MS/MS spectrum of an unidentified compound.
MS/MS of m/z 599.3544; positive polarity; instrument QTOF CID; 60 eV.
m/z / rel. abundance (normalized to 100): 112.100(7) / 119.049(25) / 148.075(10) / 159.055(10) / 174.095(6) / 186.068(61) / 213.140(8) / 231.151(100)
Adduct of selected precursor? [2M+H]+. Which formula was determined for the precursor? C32H43N10O2+. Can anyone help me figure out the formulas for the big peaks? 231.151 C14H19N2O+; 186.068 C10H8N3O+; 119.049 C8H7O+. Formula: C16H21N5O. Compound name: 3,5-dimethyl-1-{2-[(1H-1,2,4-triazol-1-yl)methyl]benzoyl}piperazine. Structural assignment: CC1CN(C(=O)c2ccccc2Cn2cncn2)CC(C)N1.
